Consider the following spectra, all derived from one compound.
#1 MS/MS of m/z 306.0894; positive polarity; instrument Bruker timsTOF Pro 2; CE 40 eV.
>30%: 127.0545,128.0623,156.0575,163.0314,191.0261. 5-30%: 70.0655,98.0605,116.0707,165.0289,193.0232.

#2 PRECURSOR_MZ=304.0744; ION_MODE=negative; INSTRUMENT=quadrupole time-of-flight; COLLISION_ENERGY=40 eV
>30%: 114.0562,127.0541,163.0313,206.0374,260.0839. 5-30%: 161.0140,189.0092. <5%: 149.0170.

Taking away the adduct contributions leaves 305.0821 from 306.0894 as [M+H]+; 305.0817 from 304.0744 as [M-H]-.
Neutral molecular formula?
C16H16ClNO3
Major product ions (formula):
from the [M-H]- precursor, 260.0839 C15H15ClNO-, 206.0374 C11H9ClNO-, 163.0313 C10H8Cl-, 127.0541 C10H7-, 114.0562 C5H8NO2-
Canonical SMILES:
O=C(O)C1CCN(C(=O)C2C3Cc4cc(Cl)ccc4C32)C1
